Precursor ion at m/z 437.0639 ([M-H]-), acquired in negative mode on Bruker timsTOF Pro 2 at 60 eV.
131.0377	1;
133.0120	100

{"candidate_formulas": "C22H18N2O4S2 (+0.9 ppm), C12H17F3N2O12 (-5.0 ppm), C13H19Cl2F3N4O5 (+6.2 ppm), C21H17ClF2O6 (+6.9 ppm); 349 CHNOPSFCl formulas within 10 ppm", "formula": "C22H18N2O4S2", "rdbe": "15", "smiles": "Cc1ccc(S(C)(=O)=O)cc1NC(=O)c1sc(-c2ccco2)nc1-c1ccccc1"}
